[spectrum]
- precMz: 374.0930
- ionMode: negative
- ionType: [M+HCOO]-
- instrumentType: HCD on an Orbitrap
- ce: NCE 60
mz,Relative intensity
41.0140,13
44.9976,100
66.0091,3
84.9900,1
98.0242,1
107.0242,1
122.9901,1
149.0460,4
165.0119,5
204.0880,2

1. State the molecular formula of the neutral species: C15H15N5O2S
2. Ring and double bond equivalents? 11
3. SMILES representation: Cc1cc(OC2CN(C(=O)Cc3ccsc3)C2)n2ncnc2n1
